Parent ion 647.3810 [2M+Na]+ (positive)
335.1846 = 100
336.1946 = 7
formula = C18H24N4O
instrument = Bruker timsTOF Pro 2
collision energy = 40 eV
ccs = 266.4
